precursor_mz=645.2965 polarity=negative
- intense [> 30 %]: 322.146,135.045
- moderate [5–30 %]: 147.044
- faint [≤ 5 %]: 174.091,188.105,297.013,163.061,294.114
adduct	[2M-H]-
neutral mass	323.1521
formula	C20H21NO3
fragments	322.146 C20H20NO3-, 147.044 C9H7O2-, 135.045 C8H7O2-
smiles	O=C(N1CCOc2ccc(O)cc2C1)C1(c2ccccc2)CCC1
instrument	Bruker timsTOF Pro 2
collision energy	40 eV
ccs	246.1
